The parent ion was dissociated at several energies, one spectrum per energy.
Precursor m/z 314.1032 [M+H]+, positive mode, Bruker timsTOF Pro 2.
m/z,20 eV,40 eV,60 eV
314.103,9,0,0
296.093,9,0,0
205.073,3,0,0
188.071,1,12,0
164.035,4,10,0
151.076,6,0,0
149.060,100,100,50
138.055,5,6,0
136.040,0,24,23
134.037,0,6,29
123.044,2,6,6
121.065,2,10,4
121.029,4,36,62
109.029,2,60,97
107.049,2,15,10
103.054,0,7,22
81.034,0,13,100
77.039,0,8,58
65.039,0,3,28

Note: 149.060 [C9H9O2+] is the top peak at low CE, replaced by 81.034 [C5H5O+] once the energy is high.
formula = C17H15NO5
smiles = CC1Oc2ccccc2OC1C(=O)Nc1cccc(C(=O)O)c1
